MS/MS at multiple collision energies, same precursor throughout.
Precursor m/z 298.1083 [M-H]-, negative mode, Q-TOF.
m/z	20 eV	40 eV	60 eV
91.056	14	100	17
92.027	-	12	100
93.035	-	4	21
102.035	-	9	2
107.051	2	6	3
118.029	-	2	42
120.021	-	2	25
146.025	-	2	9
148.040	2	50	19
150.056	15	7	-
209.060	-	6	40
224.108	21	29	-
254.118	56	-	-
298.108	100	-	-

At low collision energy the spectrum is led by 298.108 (C17H16NO4-); at high energy, 92.027 (C6H4O-) takes over.
{"formula": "C17H17NO4", "smiles": "c1cc(OC)ccc1C(=O)NCCc1cccc(C(=O)O)c1", "name": "3-{2-[(4-methoxyphenyl)formamido]ethyl}benzoic acid"}
